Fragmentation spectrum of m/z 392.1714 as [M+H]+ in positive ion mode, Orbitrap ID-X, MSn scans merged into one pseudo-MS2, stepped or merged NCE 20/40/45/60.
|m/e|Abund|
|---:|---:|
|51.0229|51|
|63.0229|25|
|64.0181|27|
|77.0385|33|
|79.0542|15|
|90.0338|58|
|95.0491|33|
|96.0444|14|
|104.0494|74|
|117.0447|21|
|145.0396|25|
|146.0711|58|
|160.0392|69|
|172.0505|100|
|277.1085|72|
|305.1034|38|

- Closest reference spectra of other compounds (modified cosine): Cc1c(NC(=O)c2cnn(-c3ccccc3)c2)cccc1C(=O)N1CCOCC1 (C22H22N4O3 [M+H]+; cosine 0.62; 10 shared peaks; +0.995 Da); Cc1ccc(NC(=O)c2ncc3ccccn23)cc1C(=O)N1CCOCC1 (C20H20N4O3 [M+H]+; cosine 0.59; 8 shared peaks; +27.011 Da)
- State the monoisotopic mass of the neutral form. 391.1644
- Formula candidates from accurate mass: C21H21N5O3 (-0.8 ppm), C11H27FN5O7P (+2.3 ppm), C20H25NO7 (+2.6 ppm), C17H30Cl2F3NO (-3.9 ppm); 49 CHNOPSFCl formulas within 5 ppm
- What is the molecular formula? C21H21N5O3
- What's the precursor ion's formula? C21H22N5O3+
- Lost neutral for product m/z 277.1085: C5H9NO2
- Identify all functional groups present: amide; benzene ring; morpholine
- Connectivity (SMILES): c1cc(NC(=O)c2ccc(-n3cnnc3)cc2)c(C)c(C(=O)N2CCOCC2)c1
